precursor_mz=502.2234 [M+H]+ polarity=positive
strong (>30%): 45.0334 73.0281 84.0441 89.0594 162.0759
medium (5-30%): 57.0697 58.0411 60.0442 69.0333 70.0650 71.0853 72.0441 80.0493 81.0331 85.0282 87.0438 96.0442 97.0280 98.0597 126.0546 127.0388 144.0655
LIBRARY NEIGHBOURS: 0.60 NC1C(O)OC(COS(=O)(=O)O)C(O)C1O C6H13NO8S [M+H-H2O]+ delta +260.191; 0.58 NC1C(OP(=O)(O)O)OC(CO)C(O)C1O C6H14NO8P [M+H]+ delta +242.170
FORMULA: C18H35N3O13
SMILES: NC1C(OC2C(CO)OC(OC3C(CO)OC(O)C(N)C3O)C(N)C2O)OC(CO)C(O)C1O
NAME: D-Glucosaminide
REPORTED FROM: Mycosphaerella pinodes
INSTRUMENT: Orbitrap ID-X
COLLISION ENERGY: NCE 60
